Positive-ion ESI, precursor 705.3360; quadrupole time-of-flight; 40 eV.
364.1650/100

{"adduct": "[2M+Na]+", "formula": "C19H23N3O3"}
